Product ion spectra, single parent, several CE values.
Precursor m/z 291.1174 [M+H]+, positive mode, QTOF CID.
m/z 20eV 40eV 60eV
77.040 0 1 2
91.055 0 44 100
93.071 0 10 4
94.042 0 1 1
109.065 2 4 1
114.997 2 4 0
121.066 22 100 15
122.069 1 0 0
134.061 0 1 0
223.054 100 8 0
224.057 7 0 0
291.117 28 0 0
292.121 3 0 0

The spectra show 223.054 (C10H11N2O2S+) as the strongest signal at low energy, with 91.055 (C7H7+) taking its place at high energy.
Q: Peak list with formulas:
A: 223.054 C10H11N2O2S+; 121.066 C8H9O+; 93.071 C7H9+; 91.055 C7H7+
Q: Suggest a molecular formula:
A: C15H18N2O2S
Q: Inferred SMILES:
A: COc1ccccc1Cc1nnc(SC2CCCC2)o1
